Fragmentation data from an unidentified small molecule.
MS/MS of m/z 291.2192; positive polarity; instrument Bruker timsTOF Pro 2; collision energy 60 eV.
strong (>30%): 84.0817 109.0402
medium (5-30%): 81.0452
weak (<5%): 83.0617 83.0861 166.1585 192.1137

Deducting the [M+H]+ adduct from the precursor gives 291.2192 - 1.0073 = 290.2119 Da.
A 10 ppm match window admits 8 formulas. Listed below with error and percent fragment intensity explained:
C13H27FN4O2 +0.4 ppm, 29%
C14H31N2O2P -1.3 ppm, 31%
C15H31ClN2O -2.0 ppm, 29%
C16H26N4O +4.3 ppm, 100%
C9H23FN10 +9.7 ppm, 37%
Peak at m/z 166.1585: consistent with C11H20N+ from C16H26N4O, impossible for C9H23FN10.
Top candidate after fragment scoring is C16H26N4O at +4.3 ppm with RDBE 6.
Interpretation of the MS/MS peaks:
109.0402 C5H5N2O+, loss of C11H22N2
84.0817 C5H10N+, loss of C11H17N3O
83.0861 C6H11+, loss of C10H16N4O
81.0452 C4H5N2+, loss of C12H22N2O
Formula C16H26N4O - structure Cc1nc(C(=O)NCC2CCCN2C2CCCCC2)c[nH]1.
Without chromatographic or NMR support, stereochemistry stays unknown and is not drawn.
